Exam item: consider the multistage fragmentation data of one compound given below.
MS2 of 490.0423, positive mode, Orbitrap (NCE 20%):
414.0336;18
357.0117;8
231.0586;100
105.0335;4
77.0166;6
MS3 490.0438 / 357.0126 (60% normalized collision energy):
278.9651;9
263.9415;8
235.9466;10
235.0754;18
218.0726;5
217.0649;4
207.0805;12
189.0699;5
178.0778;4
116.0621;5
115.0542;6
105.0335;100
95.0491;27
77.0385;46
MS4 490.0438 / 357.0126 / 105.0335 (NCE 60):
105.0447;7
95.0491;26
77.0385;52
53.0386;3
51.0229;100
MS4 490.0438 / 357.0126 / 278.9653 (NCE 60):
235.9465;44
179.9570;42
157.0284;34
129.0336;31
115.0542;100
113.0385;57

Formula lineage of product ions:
C21H21BrN3O4S+, minus C3H7N3OS gives C18H14BrO3+
{"adduct": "[M+H]+", "formula": "C21H20BrN3O4S", "smiles": "C1(C(C)=O)=C(c2ccccc2)NC(=S)NC1c1cc(Br)c(OCC(N)=O)c(OC)c1"}
